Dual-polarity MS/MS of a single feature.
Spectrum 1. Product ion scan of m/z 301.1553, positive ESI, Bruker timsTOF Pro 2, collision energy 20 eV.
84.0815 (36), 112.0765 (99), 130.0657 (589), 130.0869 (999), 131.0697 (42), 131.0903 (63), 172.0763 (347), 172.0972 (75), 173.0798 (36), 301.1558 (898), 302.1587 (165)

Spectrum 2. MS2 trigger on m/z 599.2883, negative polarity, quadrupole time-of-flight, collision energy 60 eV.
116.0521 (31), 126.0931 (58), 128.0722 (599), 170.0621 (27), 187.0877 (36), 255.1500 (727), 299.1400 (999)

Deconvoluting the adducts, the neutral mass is 300.1480 from 301.1553 as [M+H]+, 300.1478 from 599.2883 as [2M-H]-.
formula: C17H20N2O3
fragments: from the [M+H]+ precursor, 172.0972 C8H14NO3+; 172.0763 C11H10NO+; 130.0869 C6H12NO2+; 130.0657 C9H8N+; 112.0765 C6H10NO+
smiles: CC1(C(=O)O)CCN(C(=O)CCc2c[nH]c3ccccc23)C1
